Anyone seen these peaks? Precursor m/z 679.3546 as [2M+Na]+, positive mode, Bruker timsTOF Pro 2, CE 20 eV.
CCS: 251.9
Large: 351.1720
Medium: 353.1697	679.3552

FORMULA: C16H28N2O3S
